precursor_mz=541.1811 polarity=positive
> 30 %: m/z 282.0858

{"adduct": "[2M+Na]+", "neutral_mass": "259.0957", "formula": "C13H13N3O3", "fragments": "282.0858 C13H13N3NaO3+", "instrument": "Bruker timsTOF Pro 2", "collision_energy": "stepped 20/40/60 eV", "ccs": "262.7"}
